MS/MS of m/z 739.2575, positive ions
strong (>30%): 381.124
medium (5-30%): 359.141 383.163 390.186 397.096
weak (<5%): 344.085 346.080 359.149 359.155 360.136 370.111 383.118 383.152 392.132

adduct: [2M+Na]+
formula: C19H22N2O3S
instrument: Bruker timsTOF Pro 2
collision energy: 20 eV
ccs: 265.7
